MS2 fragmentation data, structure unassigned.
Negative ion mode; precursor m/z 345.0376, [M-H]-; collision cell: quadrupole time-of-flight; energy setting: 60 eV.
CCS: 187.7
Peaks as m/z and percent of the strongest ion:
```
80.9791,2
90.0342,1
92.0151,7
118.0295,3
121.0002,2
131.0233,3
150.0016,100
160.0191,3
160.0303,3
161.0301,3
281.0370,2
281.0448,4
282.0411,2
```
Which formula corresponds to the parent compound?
C16H14N2O3S2
Groups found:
amide, benzene ring, furan, thiazole
Resolved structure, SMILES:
CS(=O)Cc1cccc(NC(=O)c2csc(-c3ccoc3)n2)c1
